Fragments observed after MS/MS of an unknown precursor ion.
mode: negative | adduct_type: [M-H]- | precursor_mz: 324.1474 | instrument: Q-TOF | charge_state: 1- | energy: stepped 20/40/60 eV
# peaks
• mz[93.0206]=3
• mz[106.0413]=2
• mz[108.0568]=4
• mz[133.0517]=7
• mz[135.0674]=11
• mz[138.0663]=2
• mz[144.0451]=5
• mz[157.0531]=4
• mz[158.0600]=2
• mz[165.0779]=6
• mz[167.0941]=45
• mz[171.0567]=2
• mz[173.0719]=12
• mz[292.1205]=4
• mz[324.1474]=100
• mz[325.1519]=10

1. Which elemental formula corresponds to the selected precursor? C17H18N5O2-
2. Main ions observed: 292.1205 C16H14N5O-, 173.0719 C10H9N2O-, 167.0941 C7H11N4O-, 165.0779 C7H9N4O-, 144.0451 C9H6NO-, 135.0674 C6H7N4-, 133.0517 C6H5N4-, 108.0568 C5H6N3-
3. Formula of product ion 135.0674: C6H7N4-
4. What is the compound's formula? C17H19N5O2
5. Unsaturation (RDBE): 11
6. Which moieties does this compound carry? methoxy; tertiary amine; benzene ring; pyridine; pyrrolidine
7. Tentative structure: COC1CC(c2ncn[nH]2)N(Cc2cc3ccccc3[nH]c2=O)C1
